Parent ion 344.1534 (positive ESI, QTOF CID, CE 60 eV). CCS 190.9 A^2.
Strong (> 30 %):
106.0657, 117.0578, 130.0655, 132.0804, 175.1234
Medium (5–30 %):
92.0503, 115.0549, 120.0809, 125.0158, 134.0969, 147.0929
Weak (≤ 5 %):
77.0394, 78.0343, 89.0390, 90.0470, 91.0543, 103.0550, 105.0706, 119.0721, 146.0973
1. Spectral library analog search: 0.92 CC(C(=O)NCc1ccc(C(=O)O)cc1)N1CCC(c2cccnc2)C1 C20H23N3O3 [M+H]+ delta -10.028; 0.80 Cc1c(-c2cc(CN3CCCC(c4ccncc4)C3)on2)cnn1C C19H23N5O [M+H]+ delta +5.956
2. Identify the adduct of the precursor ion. [M+H]+
3. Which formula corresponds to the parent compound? C19H22ClN3O
4. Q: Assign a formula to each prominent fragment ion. 175.1234 C11H15N2+, 132.0804 C9H10N+, 130.0655 C9H8N+, 117.0578 C8H7N+, 106.0657 C7H8N+
5. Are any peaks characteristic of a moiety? 125.0158 = chlorobenzyl
6. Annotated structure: CC(C(=O)NCc1ccc(Cl)cc1)N1CCC(c2cccnc2)C1
